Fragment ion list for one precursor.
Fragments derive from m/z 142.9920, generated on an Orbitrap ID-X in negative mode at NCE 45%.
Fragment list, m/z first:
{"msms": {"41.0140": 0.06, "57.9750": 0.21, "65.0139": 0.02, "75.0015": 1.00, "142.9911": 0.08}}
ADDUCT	[M-H]-
PRECURSOR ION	C4H3N2O2S-
FORMULA	C4H4N2O2S
RDBE	4
CLASS	Organoheterocyclic compounds / Diazines
GROUPS	lactam, thiol
SMILES	O=C1CC(=O)NC(S)=N1
NAME	2-THIOBARBITURIC ACID
